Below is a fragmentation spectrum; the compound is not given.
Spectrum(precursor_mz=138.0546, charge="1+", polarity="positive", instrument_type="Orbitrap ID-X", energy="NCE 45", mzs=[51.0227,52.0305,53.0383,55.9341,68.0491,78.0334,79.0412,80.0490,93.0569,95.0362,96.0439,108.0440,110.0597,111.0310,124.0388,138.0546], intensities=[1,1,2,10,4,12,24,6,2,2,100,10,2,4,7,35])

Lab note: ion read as [M+H]+, so M = 138.0546 - 1.0073 = 137.0473 Da.
Only C7H7NO2 satisfies the 5 ppm criterion, deviating by -2.6 ppm (RDBE 5).
Diagnostic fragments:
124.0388 C6H6NO2+, loss of CH2
108.0440 C6H6NO+, loss of formaldehyde (CH2O)
96.0439 C5H6NO+, loss of C2H2O
80.0490 C5H6N+, loss of C2H2O2
79.0412 C5H5N+, loss of C2H3O2
78.0334 C5H4N+, loss of C2H4O2
Interpreted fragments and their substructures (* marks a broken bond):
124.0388 *OC(=O)c1cccnc1
108.0440 *C(=O)c1cccnc1
80.0490 *c1cccnc1
79.0412 *c1cccnc1
Result: Methyl nicotinate | C7H7NO2 | c1cncc(C(=O)OC)c1
Predicted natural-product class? Alkaloids > Nicotinic acid alkaloids
It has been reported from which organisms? Annona muricata
